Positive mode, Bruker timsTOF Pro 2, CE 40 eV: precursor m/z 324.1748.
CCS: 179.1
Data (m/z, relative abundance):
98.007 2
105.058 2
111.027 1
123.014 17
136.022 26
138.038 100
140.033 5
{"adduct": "[M+H]+", "formula": "C16H25N3O2S", "smiles": "CC(C)C1OCCC1CNC(=O)NC(c1nccs1)C1CC1", "name": "1-[cyclopropyl(1,3-thiazol-2-yl)methyl]-3-{[2-(propan-2-yl)oxolan-3-yl]methyl}urea"}
